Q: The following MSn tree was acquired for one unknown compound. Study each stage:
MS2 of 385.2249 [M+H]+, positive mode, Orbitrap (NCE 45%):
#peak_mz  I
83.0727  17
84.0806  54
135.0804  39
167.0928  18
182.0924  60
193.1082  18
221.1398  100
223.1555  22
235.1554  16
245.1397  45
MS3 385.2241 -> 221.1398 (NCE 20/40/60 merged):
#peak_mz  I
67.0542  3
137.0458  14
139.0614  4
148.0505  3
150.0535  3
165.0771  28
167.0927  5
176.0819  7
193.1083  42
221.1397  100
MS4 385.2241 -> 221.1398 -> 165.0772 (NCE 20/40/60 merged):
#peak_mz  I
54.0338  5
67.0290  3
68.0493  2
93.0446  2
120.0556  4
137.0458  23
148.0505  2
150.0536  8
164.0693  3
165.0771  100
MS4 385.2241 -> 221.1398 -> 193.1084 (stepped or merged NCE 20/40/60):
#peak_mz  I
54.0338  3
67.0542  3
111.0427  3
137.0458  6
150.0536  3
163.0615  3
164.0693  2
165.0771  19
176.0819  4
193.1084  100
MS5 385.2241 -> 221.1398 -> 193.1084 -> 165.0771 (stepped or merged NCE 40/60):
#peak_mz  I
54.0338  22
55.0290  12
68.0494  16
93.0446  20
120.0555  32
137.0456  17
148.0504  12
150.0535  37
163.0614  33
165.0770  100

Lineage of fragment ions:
C21H29N4O3+ -(C10H12O2)-> C11H17N4O+ -(C4H8)-> C7H9N4O+
C21H29N4O3+ -(C10H12O2)-> C11H17N4O+ -(C2H4)-> C9H13N4O+ -(C2H4)-> C7H9N4O+
Q: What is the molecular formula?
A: C21H28N4O3
Q: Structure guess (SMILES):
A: c1(NC(=O)COc2ccc(CC)cc2)cnn(CC)c(=O)c1N1CCCCC1
Q: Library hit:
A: N-[1-ETHYL-6-OXO-5-(PIPERIDIN-1-YL)-1,6-DIHYDROPYRIDAZIN-4-YL]-2-(4-ETHYLPHENOXY)ACETAMIDE
